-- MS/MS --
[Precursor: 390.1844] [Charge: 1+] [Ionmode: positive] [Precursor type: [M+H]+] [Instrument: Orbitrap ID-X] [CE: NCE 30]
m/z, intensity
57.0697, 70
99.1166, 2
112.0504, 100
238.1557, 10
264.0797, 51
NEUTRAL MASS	389.1762
CANDIDATE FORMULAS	C17H25F2N3O5 (+2.3 ppm), C14H33Cl2N5OS (-3.0 ppm), C13H30ClFN5O3P (+3.2 ppm), C17H25F6NO2 (-4.7 ppm); 45 CHNOPSFCl formulas within 5 ppm
FORMULA	C17H25F2N3O5
PRECURSOR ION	C17H26F2N3O5+
FRAGMENTS	264.0797 C9H12F2N3O4+; 112.0504 C4H6N3O+; 57.0697 C4H9+
DIAGNOSTIC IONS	57.0697 = butyl cation
SMILES	CCCC(CCC)C(=O)Nc1ccn(C2OC(CO)C(O)C2(F)F)c(=O)n1
